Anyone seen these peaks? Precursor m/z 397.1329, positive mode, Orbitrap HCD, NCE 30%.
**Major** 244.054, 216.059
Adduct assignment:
[M+H]+
What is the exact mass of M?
396.1256
What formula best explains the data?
C20H20N4O3S
Give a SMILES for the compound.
COc1ccc(NC(=O)CSc2cc(-c3ccccn3)nc(C)n2)cc1OC
